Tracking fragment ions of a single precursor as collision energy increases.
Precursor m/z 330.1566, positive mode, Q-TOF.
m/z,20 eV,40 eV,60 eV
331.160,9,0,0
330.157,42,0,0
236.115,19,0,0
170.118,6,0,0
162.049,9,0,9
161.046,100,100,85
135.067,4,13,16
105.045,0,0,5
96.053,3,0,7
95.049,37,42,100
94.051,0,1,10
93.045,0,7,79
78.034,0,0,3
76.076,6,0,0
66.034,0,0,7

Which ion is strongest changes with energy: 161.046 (C7H5N4O+) at the low end, 95.049 (C6H7O+) at the high end.
Question: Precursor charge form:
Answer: [M+H]+
Question: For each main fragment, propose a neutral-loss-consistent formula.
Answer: 236.115 C10H14N5O2+; 161.046 C7H5N4O+; 135.067 C6H7N4+; 95.049 C6H7O+
Question: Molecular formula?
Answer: C16H19N5O3
Question: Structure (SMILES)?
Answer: COCCN(Cc1ccc(C)o1)C(=O)Nc1nnc2ccccn12
